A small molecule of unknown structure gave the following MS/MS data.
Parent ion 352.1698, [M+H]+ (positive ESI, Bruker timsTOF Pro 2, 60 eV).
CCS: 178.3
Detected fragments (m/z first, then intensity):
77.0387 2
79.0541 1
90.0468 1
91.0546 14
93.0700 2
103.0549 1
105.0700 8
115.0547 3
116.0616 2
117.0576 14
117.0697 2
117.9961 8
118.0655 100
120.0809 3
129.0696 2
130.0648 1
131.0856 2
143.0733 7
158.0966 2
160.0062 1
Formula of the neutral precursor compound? C17H25N3O3S. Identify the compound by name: N-({2-[(diethylamino)methyl]phenyl}methyl)-3,5-dimethyl-1,2-oxazole-4-sulfonamide. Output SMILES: CCN(CC)Cc1ccccc1CNS(=O)(=O)c1c(C)noc1C.
